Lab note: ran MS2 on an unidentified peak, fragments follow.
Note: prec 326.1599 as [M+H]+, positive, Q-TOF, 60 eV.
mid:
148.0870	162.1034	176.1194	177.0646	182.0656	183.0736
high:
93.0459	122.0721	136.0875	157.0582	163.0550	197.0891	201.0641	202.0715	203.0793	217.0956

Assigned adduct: [M+H]+. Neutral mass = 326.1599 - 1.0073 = 325.1526 Da.
10 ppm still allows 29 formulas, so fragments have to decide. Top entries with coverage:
C15H18F3N5 +3.7 ppm, 87%
C17H19N5O2 -3.8 ppm, 81%
C17H24FNO2S +4.4 ppm, 74%
C12H19N7O4 +8.5 ppm, 74%
C15H18F3N5 is favoured by the fragmentation data (+3.7 ppm; RDBE 8).
Candidate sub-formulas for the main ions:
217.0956 C10H12F3N2+, loss of C5H7N3
202.0715 C9H9F3N2+, loss of C6H10N3
201.0641 C9H8F3N2+, loss of C6H11N3
197.0891 C10H11F2N2+, loss of C5H8FN3
157.0582 C7H7F2N2+, loss of C8H12FN3
136.0875 C7H10N3+, loss of C8H9F3N2
93.0459 C5H5N2+, loss of C10H14F3N3
For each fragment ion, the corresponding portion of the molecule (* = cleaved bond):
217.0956 *CCCC(C*)c1nc(C(F)(F)F)cn1C
93.0459 *c1nccc(C)n1
The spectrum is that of 4-methyl-2-{3-[1-methyl-4-(trifluoromethyl)-1H-imidazol-2-yl]piperidin-1-yl}pyrimidine, C15H18F3N5, SMILES n1ccc(C)nc1N1CCCC(c2nc(C(F)(F)F)cn2C)C1.
